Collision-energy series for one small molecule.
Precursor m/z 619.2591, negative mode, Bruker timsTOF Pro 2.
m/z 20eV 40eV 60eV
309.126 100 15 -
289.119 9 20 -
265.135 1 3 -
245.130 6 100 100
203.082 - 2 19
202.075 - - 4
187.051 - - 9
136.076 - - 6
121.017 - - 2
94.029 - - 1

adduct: [2M-H]-
fragments: 309.126 C15H18FN2O4-, 289.119 C15H17N2O4-, 203.082 C11H11N2O2-
formula: C15H19FN2O4
smiles: CC(C)Oc1ccc(C(=O)N2CC(F)CC2CC(=O)O)cn1
